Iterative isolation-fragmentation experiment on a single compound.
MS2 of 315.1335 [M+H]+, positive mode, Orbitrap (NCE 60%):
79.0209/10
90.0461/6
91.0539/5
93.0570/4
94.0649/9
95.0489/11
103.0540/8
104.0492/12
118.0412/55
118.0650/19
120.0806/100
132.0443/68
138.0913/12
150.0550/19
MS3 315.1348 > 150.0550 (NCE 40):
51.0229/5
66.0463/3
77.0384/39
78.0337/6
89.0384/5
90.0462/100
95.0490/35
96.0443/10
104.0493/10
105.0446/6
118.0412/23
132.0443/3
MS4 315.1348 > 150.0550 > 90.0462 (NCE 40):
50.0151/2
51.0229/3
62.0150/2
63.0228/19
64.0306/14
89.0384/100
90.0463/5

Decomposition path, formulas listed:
C17H19N2O4+ -(C9H11NO2)-> C8H8NO2+ -(CH2NO2)-> C7H6+
What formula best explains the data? C17H18N2O4. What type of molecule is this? Benzenoids > Benzene and substituted derivatives > Phenylacetamides. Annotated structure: O=C(NO)c1ccc(CC(=O)N(CCO)c2ccccc2)cc1. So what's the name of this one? HPOB.
